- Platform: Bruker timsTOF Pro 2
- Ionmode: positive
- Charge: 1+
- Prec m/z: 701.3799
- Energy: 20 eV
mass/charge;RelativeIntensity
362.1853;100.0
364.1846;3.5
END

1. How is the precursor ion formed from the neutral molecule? [2M+Na]+
2. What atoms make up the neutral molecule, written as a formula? C20H25N3O2
